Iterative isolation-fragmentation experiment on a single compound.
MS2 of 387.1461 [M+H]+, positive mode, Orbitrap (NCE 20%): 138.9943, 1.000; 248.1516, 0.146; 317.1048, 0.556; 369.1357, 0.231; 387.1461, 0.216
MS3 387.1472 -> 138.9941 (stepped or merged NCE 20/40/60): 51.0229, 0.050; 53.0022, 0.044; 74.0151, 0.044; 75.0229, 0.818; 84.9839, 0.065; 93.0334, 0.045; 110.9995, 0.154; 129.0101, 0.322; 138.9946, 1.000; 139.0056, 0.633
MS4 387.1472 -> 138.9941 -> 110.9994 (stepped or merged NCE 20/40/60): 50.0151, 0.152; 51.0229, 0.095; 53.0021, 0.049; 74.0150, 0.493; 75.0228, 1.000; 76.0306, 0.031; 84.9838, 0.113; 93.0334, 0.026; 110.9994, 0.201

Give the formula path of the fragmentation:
C21H24ClN2O3+ -(C14H20N2O2)-> C7H4ClO+ -(CO)-> C6H4Cl+
- Suggest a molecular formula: C21H23ClN2O3
- Structure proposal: CCCN1C(=O)C(C)(C)COc2ccc(NC(=O)c3ccc(Cl)cc3)cc21
